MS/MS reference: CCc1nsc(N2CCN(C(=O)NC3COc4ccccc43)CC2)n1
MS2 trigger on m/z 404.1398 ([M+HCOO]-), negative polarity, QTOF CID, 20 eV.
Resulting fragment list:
**ABUNDANT, above 30% of base peak** 197.0864 [C8H13N4S-]
**LESS ABUNDANT, 5-30%** 358.1359 [C17H20N5O2S-]	359.1369	110.0722 [C5H8N3-]
